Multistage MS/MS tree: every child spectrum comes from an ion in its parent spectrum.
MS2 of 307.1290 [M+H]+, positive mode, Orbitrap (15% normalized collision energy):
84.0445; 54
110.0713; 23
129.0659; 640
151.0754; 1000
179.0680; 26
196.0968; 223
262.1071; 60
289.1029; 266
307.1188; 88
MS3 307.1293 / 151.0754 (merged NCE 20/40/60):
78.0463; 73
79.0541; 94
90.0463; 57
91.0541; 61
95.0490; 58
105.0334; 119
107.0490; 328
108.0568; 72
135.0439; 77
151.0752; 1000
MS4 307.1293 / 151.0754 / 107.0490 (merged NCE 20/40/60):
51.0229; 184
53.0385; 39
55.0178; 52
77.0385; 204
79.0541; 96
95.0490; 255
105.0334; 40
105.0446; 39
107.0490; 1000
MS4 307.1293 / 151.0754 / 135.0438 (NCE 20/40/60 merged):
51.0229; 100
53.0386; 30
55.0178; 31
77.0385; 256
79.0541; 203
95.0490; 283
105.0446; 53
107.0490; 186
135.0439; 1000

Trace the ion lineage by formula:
C15H19N2O5+, minus C6H8N2O3 gives C9H11O2+, minus C2H4O gives C7H7O+
C15H19N2O5+, minus C6H8N2O3 gives C9H11O2+, minus CH4 gives C8H7O2+
Give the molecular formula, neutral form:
C15H18N2O5
Suggested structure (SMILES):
COc1ccc(CC(=O)NC2CCC(=O)NC2=O)cc1OC
